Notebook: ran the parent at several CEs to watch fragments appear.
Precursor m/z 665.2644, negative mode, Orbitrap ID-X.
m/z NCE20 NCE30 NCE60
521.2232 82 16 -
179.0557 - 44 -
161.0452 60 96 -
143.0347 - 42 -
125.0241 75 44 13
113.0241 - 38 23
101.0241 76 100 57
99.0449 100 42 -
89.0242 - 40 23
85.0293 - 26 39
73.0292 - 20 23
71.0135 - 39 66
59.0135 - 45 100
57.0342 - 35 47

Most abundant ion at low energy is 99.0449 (C5H7O2-); at high energy it is 59.0135 (C2H3O2-).
adduct: [M-H]-
fragments: 521.2232 C23H37O13-, 179.0557 C6H11O6-, 161.0452 C6H9O5-, 143.0347 C6H7O4-, 125.0241 C6H5O3-, 113.0241 C5H5O3-, 101.0241 C4H5O3-, 99.0449 C5H7O2-
formula: C29H46O17
class: Lipids and lipid-like molecules > Saccharolipids
smiles: C=CC(C)(CCC=C(C)C(=O)OC)OC1OC(COC(=O)CC(C)(O)CC(=O)O)C(OC2OC(CO)C(O)C(O)C2O)C(O)C1O
